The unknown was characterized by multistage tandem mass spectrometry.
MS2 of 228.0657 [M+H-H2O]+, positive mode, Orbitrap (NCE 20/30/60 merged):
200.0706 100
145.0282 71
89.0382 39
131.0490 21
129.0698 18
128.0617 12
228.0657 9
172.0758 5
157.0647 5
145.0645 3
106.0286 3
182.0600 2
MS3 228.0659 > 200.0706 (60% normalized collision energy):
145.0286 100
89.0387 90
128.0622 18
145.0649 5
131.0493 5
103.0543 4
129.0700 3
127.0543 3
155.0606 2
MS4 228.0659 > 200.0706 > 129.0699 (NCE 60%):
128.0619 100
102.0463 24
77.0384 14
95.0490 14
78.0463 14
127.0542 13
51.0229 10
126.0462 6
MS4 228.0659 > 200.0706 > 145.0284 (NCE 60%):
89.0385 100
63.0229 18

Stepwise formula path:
C13H10NO3+ -(CO)-> C12H10NO2+ -(C3H5N)-> C9H5O2+
Question: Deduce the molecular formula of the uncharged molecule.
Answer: C13H11NO4
Question: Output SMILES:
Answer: O=C(NC1(C(=O)O)CC1)c1cc2ccccc2o1
